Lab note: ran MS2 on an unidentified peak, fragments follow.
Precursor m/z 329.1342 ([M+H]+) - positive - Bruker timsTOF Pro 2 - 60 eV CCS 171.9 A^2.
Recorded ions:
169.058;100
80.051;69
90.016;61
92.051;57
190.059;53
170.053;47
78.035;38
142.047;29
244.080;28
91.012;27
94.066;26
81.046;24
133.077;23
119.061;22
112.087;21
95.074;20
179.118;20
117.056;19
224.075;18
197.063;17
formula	C13H15F3N6O
smiles	c1(C)c(N2CC(=O)NC(C)C2)nn2c(C(F)(F)F)nnc2c1C
name	4-[7,8-dimethyl-3-(trifluoromethyl)-[1,2,4]triazolo[4,3-b]pyridazin-6-yl]-6-methylpiperazin-2-one
